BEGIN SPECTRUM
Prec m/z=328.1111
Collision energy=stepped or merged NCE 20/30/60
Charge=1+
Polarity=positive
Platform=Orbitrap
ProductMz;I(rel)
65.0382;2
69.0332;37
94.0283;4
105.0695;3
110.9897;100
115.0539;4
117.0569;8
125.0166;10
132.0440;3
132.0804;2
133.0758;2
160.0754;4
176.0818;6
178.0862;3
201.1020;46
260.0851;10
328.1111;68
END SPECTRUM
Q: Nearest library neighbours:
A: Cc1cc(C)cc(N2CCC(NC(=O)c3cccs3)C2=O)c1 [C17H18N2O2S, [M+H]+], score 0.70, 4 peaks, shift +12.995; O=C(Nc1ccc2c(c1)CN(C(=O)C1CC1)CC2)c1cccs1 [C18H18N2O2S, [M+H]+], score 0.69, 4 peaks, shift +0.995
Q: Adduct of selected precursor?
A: [M+H]+
Q: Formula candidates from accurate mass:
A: C9H18F5N3O2S (-0.5 ppm), C17H17N3O2S (-1.0 ppm), C10H19F5NO3P (+4.7 ppm), C9H16ClF2N7O2 (+4.9 ppm); 30 CHNOPSFCl formulas within 5 ppm
Q: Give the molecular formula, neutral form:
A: C17H17N3O2S
Q: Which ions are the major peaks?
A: 201.1020 C12H13N2O+; 110.9897 C5H3OS+; 69.0332 C4H5O+
Q: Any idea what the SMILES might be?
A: CC(=NNC(=O)c1cccs1)c1cccc(NC(=O)C2CC2)c1
